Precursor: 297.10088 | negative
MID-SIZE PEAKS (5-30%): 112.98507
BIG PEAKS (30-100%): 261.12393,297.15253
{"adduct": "[M+Cl]-", "formula": "C14H18N2O3", "neutral_losses": "ClH (hydrogen chloride) to 261.12393", "groups": "amide, pyridine", "smiles": "O=C(NOCc1cccnc1)C12CCCC1OCC2", "instrument": "Orbitrap ID-X", "collision_energy": "NCE 15%"}
